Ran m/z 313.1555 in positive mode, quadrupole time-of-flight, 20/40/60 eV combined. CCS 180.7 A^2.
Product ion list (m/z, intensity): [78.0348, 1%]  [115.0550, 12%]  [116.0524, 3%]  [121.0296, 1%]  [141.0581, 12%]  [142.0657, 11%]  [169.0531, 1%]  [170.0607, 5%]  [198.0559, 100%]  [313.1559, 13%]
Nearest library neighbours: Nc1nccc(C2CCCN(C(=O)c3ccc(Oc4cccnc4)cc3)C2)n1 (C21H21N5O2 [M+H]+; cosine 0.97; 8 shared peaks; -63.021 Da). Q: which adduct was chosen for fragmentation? [M+H]+. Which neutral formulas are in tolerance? C16H25O4P (-2.6 ppm), C18H20N2O3 (+2.7 ppm), C16H22F2N2S (+3.4 ppm); 36 CHNOPSFCl formulas within 10 ppm. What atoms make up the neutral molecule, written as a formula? C18H20N2O3. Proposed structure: CCOC1CCN(C(=O)c2ccc(Oc3cccnc3)cc2)C1. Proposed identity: 3-{4-[(3S)-3-ethoxypyrrolidine-1-carbonyl]phenoxy}pyridine.
